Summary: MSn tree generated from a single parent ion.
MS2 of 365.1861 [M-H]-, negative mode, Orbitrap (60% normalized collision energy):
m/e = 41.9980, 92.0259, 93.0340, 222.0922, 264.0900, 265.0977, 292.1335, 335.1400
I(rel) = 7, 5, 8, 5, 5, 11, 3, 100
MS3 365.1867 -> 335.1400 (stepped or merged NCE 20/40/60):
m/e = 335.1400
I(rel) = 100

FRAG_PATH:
C22H25N2O3- -(C2H6)-> C20H19N2O3-
1. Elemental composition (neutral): C22H26N2O3
2. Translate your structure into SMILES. CCOc1ccc(C(=O)Nc2ccc3c(c2)N(C(=O)C(C)C)CCC3)cc1
